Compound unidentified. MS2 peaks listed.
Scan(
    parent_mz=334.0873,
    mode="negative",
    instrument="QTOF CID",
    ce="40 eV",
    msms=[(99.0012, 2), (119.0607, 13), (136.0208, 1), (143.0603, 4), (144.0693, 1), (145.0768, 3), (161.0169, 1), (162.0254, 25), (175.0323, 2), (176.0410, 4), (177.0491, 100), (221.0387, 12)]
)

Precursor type [M-H]-; M(neutral) = 334.0873 + 1.0073 = 335.0946 Da.
Formula: C15H17N3O4S, +1.8 ppm, RDBE 9 (one of 76 candidates at 10 ppm).
Explaining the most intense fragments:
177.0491 C9H9N2S-, loss of C6H7NO4
162.0254 C8H6N2S-, loss of C7H10NO4
143.0603 C9H7N2-, loss of C6H9NO4S
119.0607 C7H7N2-, loss of C8H9NO4S
Substructures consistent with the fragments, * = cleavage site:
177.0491 *c1cc(C)n(-c2nccs2)c1C
Structure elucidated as O1CCN(C(=O)c2cc(C)n(-c3nccs3)c2C)C(C(=O)O)C1; its formula is C15H17N3O4S.
